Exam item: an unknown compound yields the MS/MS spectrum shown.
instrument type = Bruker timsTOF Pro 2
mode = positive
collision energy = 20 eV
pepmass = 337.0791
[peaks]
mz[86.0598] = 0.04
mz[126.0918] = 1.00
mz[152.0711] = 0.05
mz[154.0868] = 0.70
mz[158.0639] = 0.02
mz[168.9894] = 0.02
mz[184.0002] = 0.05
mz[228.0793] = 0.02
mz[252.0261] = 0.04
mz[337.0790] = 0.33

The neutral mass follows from [M+H]+ as 337.0791 - 1.0073 = 336.0718 Da.
formula_candidates=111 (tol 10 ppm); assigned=C14H16N4O2S2; error=+1.1 ppm; rdbe=9
Fragment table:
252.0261 C10H10N3OS2+, loss of C4H7NO
184.0002 C6H6N3S2+, loss of C8H11NO2
154.0868 C8H12NO2+, loss of C6H5N3S2
152.0711 C8H10NO2+, loss of C6H7N3S2
126.0918 C7H12NO+, loss of C7H5N3OS2
Proposed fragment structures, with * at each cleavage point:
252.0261 *C(CC)C(=O)Nc1nc(-c2ccsc2)ns1
184.0002 *Nc1nc(-c2ccsc2)ns1
154.0868 *C(=O)C(CC)N1CCCC1=O
152.0711 *C(=O)C(CC)N1CCCC1=O
Our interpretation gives 2-(2-oxopyrrolidin-1-yl)-N-[3-(thiophen-3-yl)-1,2,4-thiadiazol-5-yl]butanamide (C14H16N4O2S2): CCC(C(=O)Nc1nc(-c2ccsc2)ns1)N1CCCC1=O
